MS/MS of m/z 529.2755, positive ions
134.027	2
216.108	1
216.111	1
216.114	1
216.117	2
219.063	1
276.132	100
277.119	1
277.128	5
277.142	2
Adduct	[2M+Na]+
Neutral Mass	253.1426
Formula	C12H19N3O3
Fragments	276.132 C12H19N3NaO3+
Smiles	COC(=O)C(NC(=O)c1cc(C)n[nH]1)C(C)(C)C
Instrument	Bruker timsTOF Pro 2
Collision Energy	60 eV
Ccs	227.8
